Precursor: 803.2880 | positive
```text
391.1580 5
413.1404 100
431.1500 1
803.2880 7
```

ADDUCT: [2M+Na]+
FORMULA: C19H20F2N4O3
PRECURSOR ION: C38H40F4N8NaO6+
INSTRUMENT: Bruker timsTOF Pro 2
COLLISION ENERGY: 20 eV
CCS: 287.2
